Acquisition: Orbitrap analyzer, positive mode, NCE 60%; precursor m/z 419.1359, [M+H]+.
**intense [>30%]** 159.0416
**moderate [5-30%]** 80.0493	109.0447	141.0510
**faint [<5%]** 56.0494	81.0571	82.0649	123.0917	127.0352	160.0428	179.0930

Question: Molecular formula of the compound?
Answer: C17H21F3N4O3S
Question: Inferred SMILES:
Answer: Cn1c(C2CCN(S(C)(=O)=O)CC2)nn(Cc2cccc(C(F)(F)F)c2)c1=O
